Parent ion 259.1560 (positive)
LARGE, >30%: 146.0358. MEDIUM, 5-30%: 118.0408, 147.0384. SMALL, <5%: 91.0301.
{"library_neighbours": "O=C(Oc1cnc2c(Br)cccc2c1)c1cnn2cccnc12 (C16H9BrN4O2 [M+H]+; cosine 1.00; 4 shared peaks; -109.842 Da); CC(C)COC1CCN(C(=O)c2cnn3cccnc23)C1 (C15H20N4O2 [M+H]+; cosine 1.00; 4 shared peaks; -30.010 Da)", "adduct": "[M+H]+", "formula": "C14H18N4O", "fragments": "146.0358 C7H4N3O+; 118.0408 C6H4N3+", "smiles": "CC1CCCCC1NC(=O)c1cnn2cccnc12", "name": "N-(2-methylcyclohexyl)pyrazolo[1,5-a]pyrimidine-3-carboxamide", "instrument": "Bruker timsTOF Pro 2", "collision_energy": "40 eV", "ccs": "160.4"}
